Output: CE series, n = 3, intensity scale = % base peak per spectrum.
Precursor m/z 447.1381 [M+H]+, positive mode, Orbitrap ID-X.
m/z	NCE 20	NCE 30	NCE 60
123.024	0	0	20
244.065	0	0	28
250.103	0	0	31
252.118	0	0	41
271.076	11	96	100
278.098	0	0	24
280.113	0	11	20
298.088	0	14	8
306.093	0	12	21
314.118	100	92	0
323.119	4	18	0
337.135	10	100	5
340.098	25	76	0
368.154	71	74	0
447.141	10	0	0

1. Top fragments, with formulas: 368.154 C21H24N2O2S+, 337.135 C20H18FN2O2+, 323.119 C19H16FN2O2+, 306.093 C19H13FNO2+, 280.113 C18H15FNO+, 278.098 C18H13FNO+, 252.118 C17H15FN+, 250.103 C17H13FN+
2. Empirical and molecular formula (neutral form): C22H23FN2O5S
3. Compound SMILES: CNC(=O)c1c(-c2ccc(F)cc2)oc2cc(N(CCO)S(C)(=O)=O)c(C3CC3)cc12
4. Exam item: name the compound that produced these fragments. Nesbuvir
